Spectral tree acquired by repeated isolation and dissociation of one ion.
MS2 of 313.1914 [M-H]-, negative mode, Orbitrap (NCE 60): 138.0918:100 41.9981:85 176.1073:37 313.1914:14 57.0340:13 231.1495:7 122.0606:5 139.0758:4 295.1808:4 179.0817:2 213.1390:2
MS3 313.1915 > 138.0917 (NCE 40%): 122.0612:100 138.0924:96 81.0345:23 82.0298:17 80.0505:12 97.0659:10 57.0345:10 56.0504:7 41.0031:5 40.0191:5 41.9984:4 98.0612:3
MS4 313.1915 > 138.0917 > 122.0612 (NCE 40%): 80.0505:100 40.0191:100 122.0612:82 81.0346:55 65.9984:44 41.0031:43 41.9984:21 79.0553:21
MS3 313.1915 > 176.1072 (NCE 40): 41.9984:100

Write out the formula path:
C19H25N2O2- -(C11H13NO)-> C8H12NO- -(CH4)-> C7H8NO-
C19H25N2O2- -(C8H11NO)-> C11H14NO-
{"formula": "C19H26N2O2", "smiles": "c1(C(C)(C)C)ccc(C(=O)NNC2=CC(=O)CC(C)(C)C2)cc1"}
